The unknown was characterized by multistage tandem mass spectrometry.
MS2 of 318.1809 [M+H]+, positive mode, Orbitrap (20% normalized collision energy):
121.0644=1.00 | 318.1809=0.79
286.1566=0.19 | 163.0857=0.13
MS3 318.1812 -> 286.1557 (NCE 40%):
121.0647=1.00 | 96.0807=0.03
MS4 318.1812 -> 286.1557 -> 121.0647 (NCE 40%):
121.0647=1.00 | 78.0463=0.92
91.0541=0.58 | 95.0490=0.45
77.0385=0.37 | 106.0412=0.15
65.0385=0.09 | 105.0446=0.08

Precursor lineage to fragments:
C17H24N3O3+ -(CH4O)-> C16H20N3O2+ -(C8H11N3O)-> C8H9O+
Formula: C17H23N3O3. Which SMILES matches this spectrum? c1(C2(COC)CCNCC2)nc(Cc2ccc(OC)cc2)no1.
